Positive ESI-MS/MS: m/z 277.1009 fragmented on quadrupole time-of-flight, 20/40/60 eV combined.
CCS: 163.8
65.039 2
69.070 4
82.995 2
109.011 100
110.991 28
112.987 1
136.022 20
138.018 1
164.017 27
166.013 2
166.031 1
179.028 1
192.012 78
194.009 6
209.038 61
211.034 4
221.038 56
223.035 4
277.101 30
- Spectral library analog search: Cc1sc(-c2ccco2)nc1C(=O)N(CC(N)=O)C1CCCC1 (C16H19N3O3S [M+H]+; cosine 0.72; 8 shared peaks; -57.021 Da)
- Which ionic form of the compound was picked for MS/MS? [M+H]+
- MolecularFormula: C14H16N2O2S
- Precursor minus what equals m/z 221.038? C4H8
- What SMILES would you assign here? c1(-c2cccs2)nc(CC(=O)N2CCC2(C)C)co1
